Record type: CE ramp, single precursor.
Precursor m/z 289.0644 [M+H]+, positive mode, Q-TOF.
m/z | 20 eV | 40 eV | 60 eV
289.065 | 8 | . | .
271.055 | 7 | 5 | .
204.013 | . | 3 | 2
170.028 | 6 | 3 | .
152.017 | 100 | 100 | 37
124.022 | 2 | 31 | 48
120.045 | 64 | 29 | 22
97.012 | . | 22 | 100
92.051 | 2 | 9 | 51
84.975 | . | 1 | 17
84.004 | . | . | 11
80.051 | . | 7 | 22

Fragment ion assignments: 152.017 C7H6NOS+; 124.022 C6H6NS+; 120.045 C7H6NO+; 92.051 C6H6N+
Composition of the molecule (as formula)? C14H12N2O3S
Please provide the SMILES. s1cc(C(=O)Nc2ccc(C(=O)O)cc2)nc1C1CC1
